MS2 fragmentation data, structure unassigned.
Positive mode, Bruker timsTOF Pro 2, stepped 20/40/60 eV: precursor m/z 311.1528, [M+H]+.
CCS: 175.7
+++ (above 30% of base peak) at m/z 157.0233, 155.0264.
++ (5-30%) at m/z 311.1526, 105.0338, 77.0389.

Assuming [M+H]+, what neutral mass results? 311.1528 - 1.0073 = 310.1455 Da.
31 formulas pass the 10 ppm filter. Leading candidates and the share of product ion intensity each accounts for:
C16H23ClN2O2 +2.3 ppm, 81%
C14H22N4O2S -2.7 ppm, 81%
C15H23N2O3P +2.9 ppm, 81%
C14H19FN4O3 +4.5 ppm, 81%
C10H18N10S +6.0 ppm, 81%
Fragment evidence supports C16H23ClN2O2 and C10H18N10S equally; accepted formula C16H23ClN2O2 at +2.3 ppm with RDBE 6.
Interpretation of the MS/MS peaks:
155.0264 C8H8ClO+, loss of C8H16N2O
105.0338 C7H5O+, loss of C9H19ClN2O
77.0389 C6H5+, loss of C10H19ClN2O2; phenyl
Verdict: N-({1-[(3-chloro-4-methoxyphenyl)methyl]piperidin-3-yl}methyl)acetamide, formula C16H23ClN2O2, SMILES COc1ccc(CN2CCCC(CNC(C)=O)C2)cc1Cl.
